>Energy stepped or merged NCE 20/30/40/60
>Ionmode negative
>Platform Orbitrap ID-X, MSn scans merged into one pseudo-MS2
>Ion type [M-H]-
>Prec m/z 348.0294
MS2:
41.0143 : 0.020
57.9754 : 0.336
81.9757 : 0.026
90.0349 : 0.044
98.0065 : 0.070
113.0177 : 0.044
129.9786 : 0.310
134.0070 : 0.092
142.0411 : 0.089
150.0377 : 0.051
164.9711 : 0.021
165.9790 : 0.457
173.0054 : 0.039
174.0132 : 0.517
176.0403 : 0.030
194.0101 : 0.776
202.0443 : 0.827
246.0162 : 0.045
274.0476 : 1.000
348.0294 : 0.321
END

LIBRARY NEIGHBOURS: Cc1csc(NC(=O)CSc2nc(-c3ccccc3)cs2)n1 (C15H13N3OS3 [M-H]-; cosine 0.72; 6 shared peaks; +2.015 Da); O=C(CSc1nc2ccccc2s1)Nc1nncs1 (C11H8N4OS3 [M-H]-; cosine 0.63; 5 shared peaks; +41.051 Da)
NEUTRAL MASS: 349.0377
FORMULA: C15H15N3OS3
RDBE: 10
SMILES: Cc1csc(SCC(=O)Nc2sc3c(c2C#N)CCCC3)n1
